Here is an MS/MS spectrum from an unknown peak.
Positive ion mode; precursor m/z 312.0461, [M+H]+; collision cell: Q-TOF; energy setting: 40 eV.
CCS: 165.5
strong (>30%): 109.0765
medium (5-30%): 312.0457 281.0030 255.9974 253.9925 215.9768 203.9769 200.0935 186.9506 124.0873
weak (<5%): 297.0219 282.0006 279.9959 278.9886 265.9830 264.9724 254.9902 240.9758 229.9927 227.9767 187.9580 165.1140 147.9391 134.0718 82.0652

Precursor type [M+H]+; M(neutral) = 312.0461 - 1.0073 = 311.0388 Da.
The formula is C11H14BrN5O (+2.1 ppm, RDBE 7).
So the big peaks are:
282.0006 C9H9BrN5O+, loss of C2H6
281.0030 C10H10BrN4O+, loss of CH5N
278.9886 C10H8BrN4O+, loss of CH7N
264.9724 C9H6BrN4O+, loss of C2H9N
203.9769 C5H7BrN3O+, loss of C6H8N2
200.0935 C10H10N5+, loss of CH5BrO
186.9506 C5H4BrN2O+, loss of C6H11N3
124.0873 C6H10N3+, loss of C5H5BrN2O
109.0765 C6H9N2+, loss of C5H6BrN3O
Fragment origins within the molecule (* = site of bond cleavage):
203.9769 *Nc1ncc(Br)c(OC)n1
200.0935 *c1cnc(Nc2c(C)nn(C)c2C)nc1*
186.9506 *c1ncc(Br)c(OC)n1
124.0873 *Nc1c(C)nn(C)c1C
The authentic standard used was 5-bromo-4-methoxy-N-(1,3,5-trimethyl-1H-pyrazol-4-yl)pyrimidin-2-amine, C11H14BrN5O, SMILES N(c1ncc(Br)c(OC)n1)c1c(C)nn(C)c1C.
